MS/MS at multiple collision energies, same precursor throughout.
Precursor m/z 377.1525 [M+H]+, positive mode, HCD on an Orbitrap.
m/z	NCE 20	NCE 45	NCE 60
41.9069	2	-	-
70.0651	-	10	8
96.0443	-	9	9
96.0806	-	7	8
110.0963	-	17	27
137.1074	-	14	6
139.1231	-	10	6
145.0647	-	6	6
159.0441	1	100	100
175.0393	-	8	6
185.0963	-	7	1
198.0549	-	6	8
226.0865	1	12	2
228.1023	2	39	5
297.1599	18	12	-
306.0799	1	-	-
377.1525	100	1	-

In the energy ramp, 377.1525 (C19H25N2O4S+) starts as the base peak and 159.0441 (C10H7O2+) ends as it.
Fragment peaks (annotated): 297.1599 C18H21N2O2+; 228.1023 C14H14NO2+; 226.0865 C14H12NO2+; 159.0441 C10H7O2+; 137.1074 C8H13N2+; 110.0963 C7H12N+
MolecularFormula: C19H24N2O4S
Structural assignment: CS(=O)(=O)Cc1c(C(=O)N2CCC(N3CCCC3)C2)oc2ccccc12
